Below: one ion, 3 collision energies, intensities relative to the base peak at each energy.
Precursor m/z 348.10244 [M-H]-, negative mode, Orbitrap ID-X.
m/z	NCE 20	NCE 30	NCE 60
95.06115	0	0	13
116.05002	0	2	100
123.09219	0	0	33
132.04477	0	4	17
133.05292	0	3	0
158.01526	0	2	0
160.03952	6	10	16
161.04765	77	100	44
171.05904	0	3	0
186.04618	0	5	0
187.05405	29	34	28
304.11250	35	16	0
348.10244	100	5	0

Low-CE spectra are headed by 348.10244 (C16H18N3O4S-); high-CE spectra are headed by 116.05002 (C8H6N-).
{"fragments": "304.11250 C15H18N3O2S-, 187.05405 C7H11N2O2S-, 161.04765 C9H7NO2-, 132.04477 C8H6NO-, 123.09219 C7H11N2-, 116.05002 C8H6N-, 95.06115 C5H7N2-", "formula": "C16H19N3O4S", "smiles": "S(=O)(=O)(c1c(C)nn(CC)c1C)N1CCc2cc(C(=O)O)ccc21"}
